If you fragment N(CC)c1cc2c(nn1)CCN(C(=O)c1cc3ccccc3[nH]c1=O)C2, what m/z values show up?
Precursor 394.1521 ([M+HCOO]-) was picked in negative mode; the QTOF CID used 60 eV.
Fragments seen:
medium (5 to 30%): 107.0485; 116.0533; 141.0442; 169.0386; 169.0422; 191.0909. strong (over 30%): 144.0455.
CCS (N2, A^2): 188.9
